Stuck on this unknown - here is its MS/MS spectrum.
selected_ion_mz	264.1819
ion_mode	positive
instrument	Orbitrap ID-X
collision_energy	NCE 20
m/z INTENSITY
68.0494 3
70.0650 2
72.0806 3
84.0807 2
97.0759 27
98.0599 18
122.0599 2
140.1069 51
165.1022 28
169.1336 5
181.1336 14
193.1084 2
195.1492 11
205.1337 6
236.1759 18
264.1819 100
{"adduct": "[M+H]+", "formula": "C13H21N5O", "groups": "amide; tertiary amine; pyrrolidine", "smiles": "C(=O)(C1CCN(Cc2cn(C)nn2)C1)N1CCCC1"}
